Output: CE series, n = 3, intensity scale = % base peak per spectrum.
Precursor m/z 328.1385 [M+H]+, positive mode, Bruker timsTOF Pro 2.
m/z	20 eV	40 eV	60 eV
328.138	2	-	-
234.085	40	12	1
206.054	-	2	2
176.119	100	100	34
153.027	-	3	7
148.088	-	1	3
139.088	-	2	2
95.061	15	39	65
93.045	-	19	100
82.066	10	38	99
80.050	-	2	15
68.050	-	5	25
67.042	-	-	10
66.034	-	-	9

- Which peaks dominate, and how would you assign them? 234.085 C9H11F3N3O+; 93.045 C5H5N2+; 82.066 C5H8N+; 68.050 C4H6N+
- Write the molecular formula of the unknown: C14H16F3N5O
- SMILES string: FC(F)(F)Cc1nnc(C2CCCCN2Cc2cncnc2)o1
